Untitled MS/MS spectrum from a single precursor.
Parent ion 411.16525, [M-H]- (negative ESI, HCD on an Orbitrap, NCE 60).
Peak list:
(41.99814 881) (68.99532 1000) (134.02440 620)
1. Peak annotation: 134.02440 C7H4NO2-, 68.99532 CF3-, 41.99814 CNO-
2. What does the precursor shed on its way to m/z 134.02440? C12H18F3N3O
3. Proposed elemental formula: C19H23F3N4O3
4. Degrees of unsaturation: 9
5. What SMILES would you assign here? CCCCOc1ccc(NC(=O)N2CCC(c3nnc(C(F)(F)F)o3)CC2)cc1
